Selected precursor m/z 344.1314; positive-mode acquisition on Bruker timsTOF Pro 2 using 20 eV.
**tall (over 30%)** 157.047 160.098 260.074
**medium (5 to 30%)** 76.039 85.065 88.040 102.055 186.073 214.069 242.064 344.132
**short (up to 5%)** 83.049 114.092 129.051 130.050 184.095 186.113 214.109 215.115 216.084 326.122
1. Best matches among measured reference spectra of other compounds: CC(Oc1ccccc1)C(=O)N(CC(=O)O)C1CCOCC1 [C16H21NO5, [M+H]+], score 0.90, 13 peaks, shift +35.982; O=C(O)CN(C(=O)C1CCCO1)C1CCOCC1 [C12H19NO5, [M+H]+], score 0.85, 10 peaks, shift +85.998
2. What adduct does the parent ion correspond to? [M+H]+
3. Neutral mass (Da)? 343.1231
4. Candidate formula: C16H19F2NO5
5. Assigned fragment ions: 260.074 C11H12F2NO4+, 242.064 C11H10F2NO3+, 214.069 C10H10F2NO2+, 186.073 C9H10F2NO+, 160.098 C7H14NO3+, 157.047 C8H7F2O+, 102.055 C4H8NO2+, 85.065 C5H9O+
6. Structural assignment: c1(OC(C)C(=O)N(CC(=O)O)C2CCOCC2)ccc(F)c(F)c1
